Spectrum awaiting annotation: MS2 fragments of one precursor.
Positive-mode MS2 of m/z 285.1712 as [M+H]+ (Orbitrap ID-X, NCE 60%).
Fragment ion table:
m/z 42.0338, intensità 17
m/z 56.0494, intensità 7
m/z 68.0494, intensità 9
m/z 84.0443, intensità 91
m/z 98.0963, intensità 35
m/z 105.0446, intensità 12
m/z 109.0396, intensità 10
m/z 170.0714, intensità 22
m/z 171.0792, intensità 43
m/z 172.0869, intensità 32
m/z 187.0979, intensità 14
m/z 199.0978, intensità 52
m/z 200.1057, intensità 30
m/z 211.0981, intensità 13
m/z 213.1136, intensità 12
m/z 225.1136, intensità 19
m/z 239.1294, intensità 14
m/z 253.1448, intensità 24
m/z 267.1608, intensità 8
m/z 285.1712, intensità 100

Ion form [M+H]+; neutral M computed as 285.1712 - 1.0073 = 284.1639.
6 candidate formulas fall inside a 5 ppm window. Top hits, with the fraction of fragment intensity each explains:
C16H20N4O +0.7 ppm, 100%
C8H24N6O3S +3.0 ppm, 74%
C13H21FN4O2 -3.3 ppm, 49%
C16H20N4O was retained as the molecular formula: +0.7 ppm, RDBE 9, best fragment agreement.
Can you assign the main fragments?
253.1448 C15H17N4+, loss of CH4O
200.1057 C11H12N4+, loss of C5H9O
199.0978 C11H11N4+, loss of C5H10O
172.0869 C10H10N3+, loss of C6H11NO
171.0792 C10H9N3+, loss of C6H12NO
98.0963 C6H12N+, loss of C10H9N3O
84.0443 C4H6NO+, loss of C12H15N3
Proposed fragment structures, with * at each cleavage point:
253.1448 *C1CCN(c2cc(C)nc(-c3cccnc3)n2)CC1
172.0869 *c1cc(C)nc(-c2cccnc2)n1
171.0792 *c1cc(C)nc(-c2cccnc2)n1
98.0963 *CC1CCN(*)CC1
The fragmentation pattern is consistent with Cc1cc(N2CCC(CO)CC2)nc(-c2cccnc2)n1, formula C16H20N4O.
